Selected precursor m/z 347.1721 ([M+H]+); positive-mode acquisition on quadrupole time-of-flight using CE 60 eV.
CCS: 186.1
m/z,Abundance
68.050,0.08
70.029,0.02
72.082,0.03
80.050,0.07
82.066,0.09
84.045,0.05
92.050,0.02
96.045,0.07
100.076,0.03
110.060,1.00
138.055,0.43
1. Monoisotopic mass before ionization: 346.1641
2. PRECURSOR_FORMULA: C17H23N4O4+
3. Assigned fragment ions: 138.055 C7H8NO2+, 110.060 C6H8NO+, 96.045 C5H6NO+, 82.066 C5H8N+, 68.050 C4H6N+
4. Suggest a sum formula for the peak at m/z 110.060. C6H8NO+
5. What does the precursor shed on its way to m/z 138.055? C10H15N3O2
6. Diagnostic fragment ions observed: 100.076 = methylene-morpholinium
7. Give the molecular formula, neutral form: C17H22N4O4
8. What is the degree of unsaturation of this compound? 9
9. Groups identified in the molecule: amide; morpholine
10. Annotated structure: Cc1cc(CCC(=O)N2CC(C)OC(c3nc(C4CC4)no3)C2)no1
